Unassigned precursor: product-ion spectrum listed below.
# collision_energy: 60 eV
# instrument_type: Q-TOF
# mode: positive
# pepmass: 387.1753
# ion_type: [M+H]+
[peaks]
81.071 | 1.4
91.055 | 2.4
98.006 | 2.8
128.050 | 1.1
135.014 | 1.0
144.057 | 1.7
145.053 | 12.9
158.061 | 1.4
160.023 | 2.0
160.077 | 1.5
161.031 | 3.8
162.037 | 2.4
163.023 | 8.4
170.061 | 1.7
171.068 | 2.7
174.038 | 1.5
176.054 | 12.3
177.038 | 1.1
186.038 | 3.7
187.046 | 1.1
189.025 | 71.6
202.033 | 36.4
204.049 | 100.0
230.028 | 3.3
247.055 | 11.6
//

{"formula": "C21H26N2O3S", "groups": "amide, benzene ring, thiazole", "smiles": "CC(C)OC1CCC(NC(=O)c2cnc(-c3ccc4c(c3)CCO4)s2)CC1"}
